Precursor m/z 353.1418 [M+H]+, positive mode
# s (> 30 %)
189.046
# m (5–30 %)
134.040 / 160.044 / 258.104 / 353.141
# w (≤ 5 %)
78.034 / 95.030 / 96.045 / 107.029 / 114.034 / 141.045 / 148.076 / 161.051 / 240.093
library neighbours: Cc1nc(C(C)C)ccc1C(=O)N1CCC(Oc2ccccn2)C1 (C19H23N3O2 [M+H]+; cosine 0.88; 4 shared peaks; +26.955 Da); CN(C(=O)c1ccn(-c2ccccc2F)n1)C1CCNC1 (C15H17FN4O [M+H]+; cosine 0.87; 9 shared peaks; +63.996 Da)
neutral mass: 352.1336
candidate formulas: C8H20ClF3N8O2 (-1.3 ppm), C19H17FN4O2 (+2.8 ppm), C16H23F3O3S (+7.2 ppm); 80 CHNOPSFCl formulas within 10 ppm
formula: C19H17FN4O2
fragments: 258.104 C14H13FN3O+; 189.046 C10H6FN2O+; 160.044 C9H5FN2+; 148.076 C9H10NO+; 141.045 C9H5N2+
smiles: O=C(c1ccn(-c2ccccc2F)n1)N1CCC(Oc2ccccn2)C1
instrument: Bruker timsTOF Pro 2
collision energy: stepped 20/40/60 eV
ccs: 184.2
